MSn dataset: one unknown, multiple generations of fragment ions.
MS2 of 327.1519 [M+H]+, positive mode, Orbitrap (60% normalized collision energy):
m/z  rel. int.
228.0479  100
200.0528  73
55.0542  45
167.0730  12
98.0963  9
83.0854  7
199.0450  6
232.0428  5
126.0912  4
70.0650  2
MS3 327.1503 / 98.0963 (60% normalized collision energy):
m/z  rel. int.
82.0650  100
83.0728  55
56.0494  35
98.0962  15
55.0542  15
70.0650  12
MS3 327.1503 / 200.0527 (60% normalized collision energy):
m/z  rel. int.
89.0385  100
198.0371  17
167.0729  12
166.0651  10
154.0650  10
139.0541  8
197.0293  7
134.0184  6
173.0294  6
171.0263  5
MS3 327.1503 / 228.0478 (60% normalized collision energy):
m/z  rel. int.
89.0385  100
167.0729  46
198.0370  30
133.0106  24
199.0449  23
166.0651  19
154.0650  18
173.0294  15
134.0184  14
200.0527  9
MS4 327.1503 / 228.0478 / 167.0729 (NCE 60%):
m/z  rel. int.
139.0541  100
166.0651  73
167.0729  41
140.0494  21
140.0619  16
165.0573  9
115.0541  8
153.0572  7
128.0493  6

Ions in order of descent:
C19H23N2OS+, minus C13H11NOS gives C6H12N+
C19H23N2OS+, minus C7H13NO gives C12H10NS+
C19H23N2OS+, minus C6H13N gives C13H10NOS+, minus CHOS gives C12H9N+
{"formula": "C19H22N2OS", "smiles": "O=C(c1ccc(-c2csc(C3CC3)n2)cc1)N1CCCCCC1", "name": "1-[4-(2-CYCLOPROPYL-1,3-THIAZOL-4-YL)BENZOYL]AZEPANE"}
